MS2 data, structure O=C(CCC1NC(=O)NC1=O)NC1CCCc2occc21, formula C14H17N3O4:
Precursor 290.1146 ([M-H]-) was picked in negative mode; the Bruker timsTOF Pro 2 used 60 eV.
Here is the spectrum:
111.0200:999[C4H3N2O2-] 99.0197:913[C3H3N2O2-] 111.0235:165 77.0408:112[C6H5-] 93.0350:97[C6H5O-] 119.0476:61
CCS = 169.8
